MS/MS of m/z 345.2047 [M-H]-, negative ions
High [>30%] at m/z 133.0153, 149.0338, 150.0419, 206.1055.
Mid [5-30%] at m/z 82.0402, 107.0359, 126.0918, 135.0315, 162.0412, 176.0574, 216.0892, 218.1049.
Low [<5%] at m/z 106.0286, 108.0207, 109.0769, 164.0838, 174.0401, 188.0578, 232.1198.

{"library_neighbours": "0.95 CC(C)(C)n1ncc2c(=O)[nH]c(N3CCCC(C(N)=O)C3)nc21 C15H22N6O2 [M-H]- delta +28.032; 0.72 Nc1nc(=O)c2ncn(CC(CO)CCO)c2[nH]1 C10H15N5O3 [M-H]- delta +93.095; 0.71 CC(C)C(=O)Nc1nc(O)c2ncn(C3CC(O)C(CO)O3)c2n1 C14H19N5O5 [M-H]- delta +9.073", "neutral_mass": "346.2117", "candidate_formulas": "C17H26N6O2 (+0.7 ppm), C14H30ClF3N4 (+2.5 ppm), C12H27ClN10 (+3.2 ppm), C16H30N2O6 (+4.6 ppm), C19H32F2OS (-6.4 ppm); 26 CHNOPSFCl formulas within 10 ppm", "formula": "C17H26N6O2", "precursor_ion": "C17H25N6O2-", "smiles": "CCNC(=O)C1CCCN(c2nc3c(cnn3C(C)(C)C)c(=O)[nH]2)C1", "instrument": "Bruker timsTOF Pro 2", "collision_energy": "60 eV", "ccs": "185.8"}
